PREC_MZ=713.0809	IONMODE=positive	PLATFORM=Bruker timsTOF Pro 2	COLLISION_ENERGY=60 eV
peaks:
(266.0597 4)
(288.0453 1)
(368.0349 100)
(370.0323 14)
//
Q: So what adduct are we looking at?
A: [2M+Na]+
Q: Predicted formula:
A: C12H15N3O5S2
